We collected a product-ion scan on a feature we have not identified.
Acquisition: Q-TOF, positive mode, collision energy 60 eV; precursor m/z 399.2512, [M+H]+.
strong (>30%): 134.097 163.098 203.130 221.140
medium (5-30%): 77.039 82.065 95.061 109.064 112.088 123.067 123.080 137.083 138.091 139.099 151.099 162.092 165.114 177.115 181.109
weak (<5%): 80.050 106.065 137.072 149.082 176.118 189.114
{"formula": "C21H30N6O2", "groups": "amide, alcohol, aniline nitrogen, pyridine, pyrrolidine, pyrimidine", "smiles": "CN(C)c1cc(N2CC(O)CC2CNC(=O)CCc2cc(C)nc(C)c2)ncn1"}
